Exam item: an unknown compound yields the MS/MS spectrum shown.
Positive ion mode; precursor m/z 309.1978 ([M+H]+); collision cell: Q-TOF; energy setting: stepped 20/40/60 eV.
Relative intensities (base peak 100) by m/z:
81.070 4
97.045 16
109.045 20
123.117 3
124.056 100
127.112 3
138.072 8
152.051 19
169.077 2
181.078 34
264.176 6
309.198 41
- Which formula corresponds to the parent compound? C17H25FN2O2
- Structure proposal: CC(C)(C)C1OCCC1CNC(C(N)=O)c1ccc(F)cc1
